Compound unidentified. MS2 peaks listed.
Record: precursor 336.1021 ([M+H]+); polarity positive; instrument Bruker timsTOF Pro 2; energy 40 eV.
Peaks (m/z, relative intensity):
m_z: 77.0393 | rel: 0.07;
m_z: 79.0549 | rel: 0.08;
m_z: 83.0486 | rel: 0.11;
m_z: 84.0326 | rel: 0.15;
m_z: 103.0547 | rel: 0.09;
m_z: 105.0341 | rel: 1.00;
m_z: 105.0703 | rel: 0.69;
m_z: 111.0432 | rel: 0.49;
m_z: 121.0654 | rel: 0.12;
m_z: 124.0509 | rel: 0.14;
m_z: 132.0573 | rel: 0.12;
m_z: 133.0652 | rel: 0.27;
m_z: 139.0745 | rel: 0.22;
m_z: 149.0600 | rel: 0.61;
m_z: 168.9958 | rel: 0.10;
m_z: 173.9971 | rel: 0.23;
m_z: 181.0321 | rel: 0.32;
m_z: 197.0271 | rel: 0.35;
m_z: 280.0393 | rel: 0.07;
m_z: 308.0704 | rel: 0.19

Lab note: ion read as [M+H]+, so M = 336.1021 - 1.0073 = 335.0948 Da.
formula_candidates=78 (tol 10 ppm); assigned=C15H17N3O4S; error=+2.5 ppm; rdbe=9
Working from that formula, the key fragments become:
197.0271 C9H9O3S+, loss of C6H9N3O
181.0321 C9H9O2S+, loss of C6H9N3O2
133.0652 C9H9O+, loss of C6H9N3O3S
105.0703 C8H9+, loss of C7H9N3O4S
105.0341 C7H5O+, loss of C8H13N3O3S
Give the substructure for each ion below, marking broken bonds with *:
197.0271 *S(=O)(=O)c1cccc2c1OCCC2
133.0652 *c1cccc2c1OCCC2
The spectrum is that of N-(6-ethoxypyrazin-2-yl)-3,4-dihydro-2H-1-benzopyran-8-sulfonamide, C15H17N3O4S, SMILES CCOc1cncc(NS(=O)(=O)c2cccc3c2OCCC3)n1.
